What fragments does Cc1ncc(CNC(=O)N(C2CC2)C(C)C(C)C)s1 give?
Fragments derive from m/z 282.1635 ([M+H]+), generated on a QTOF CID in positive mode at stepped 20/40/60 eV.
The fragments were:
```
100.0227[2] "C4H6NS+"
112.0226[5] "C5H6NS+"
113.0302[20] "C5H7NS+"
128.1445[4] "C8H18N+"
155.0284[100] "C6H7N2OS+"
282.1639[54] "C14H24N3OS+"
```
CCS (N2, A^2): 171.7
